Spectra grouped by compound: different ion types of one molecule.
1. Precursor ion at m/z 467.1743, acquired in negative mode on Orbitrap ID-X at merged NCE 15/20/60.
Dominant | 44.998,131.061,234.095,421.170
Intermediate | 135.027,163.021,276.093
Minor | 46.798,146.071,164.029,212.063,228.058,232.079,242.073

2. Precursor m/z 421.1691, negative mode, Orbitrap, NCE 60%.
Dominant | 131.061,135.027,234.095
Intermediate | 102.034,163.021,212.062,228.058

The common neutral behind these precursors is 422.1761 from 467.1743 as [M+HCOO]-, 422.1764 from 421.1691 as [M-H]-.
{"formula": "C23H26N4O2S", "fragments": "from the [M-H]- precursor, 234.095 C13H16NOS-, 163.021 C9H7OS-, 135.027 C8H7S-, 131.061 C8H7N2-, 102.034 C7H4N-", "smiles": "Cn1c(CNC(=O)C2CCc3sc(C(=O)N4CCCC4)cc3C2)nc2ccccc21"}
